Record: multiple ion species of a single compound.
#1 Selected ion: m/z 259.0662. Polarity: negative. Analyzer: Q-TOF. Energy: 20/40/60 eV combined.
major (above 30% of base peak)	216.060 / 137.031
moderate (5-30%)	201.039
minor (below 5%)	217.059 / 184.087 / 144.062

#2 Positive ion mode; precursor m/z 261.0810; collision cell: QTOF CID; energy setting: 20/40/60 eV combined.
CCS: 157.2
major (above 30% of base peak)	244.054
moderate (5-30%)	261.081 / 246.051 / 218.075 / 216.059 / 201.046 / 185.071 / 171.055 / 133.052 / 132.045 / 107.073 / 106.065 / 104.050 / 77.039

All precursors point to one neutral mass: 260.0735 from 259.0662 as [M-H]-, 260.0737 from 261.0810 as [M+H]+.
1. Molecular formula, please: C12H12N4OS
2. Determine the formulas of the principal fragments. from the [M+H]+ precursor, 244.054 C12H10N3OS+, 201.046 C11H9N2S+, 107.073 C7H9N+, 106.065 C7H8N+, 104.050 C7H6N+
3. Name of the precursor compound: [2-methyl-4-(pyrimidin-2-ylsulfanyl)phenyl]urea
4. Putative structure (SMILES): Cc1cc(Sc2ncccn2)ccc1NC(N)=O
